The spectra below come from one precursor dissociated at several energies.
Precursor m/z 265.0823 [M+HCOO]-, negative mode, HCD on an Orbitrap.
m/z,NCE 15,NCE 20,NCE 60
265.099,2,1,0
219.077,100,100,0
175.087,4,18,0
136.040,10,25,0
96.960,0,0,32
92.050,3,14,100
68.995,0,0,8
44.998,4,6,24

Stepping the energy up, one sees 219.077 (C11H11N2O3-) lose its lead to 92.050 (C6H6N-).
Q: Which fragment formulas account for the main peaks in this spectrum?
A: 219.077 C11H11N2O3-, 175.087 C10H11N2O-, 136.040 C7H6NO2-, 92.050 C6H6N-, 44.998 CHO2-
Q: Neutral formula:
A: C11H12N2O3
Q: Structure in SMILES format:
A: c1cc(NC(=O)NC2CC2)ccc1C(=O)O
